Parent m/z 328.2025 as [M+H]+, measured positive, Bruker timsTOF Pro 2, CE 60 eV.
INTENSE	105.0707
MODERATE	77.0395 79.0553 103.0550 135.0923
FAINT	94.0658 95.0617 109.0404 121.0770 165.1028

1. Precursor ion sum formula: C19H26N3O2+
2. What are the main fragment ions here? 135.0923 C8H11N2+, 105.0707 C8H9+, 103.0550 C8H7+, 79.0553 C6H7+, 77.0395 C6H5+
3. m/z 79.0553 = C6H7+
4. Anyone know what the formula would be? C19H25N3O2
5. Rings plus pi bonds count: 9
6. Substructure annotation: amide, benzene ring, pyrazole
7. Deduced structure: Cc1ccccc1CN(C)C(=O)C1CCCOC1c1cnn(C)c1
8. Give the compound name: (2R,3R)-N-methyl-2-(1-methyl-1H-pyrazol-4-yl)-N-[(2-methylphenyl)methyl]oxane-3-carboxamide
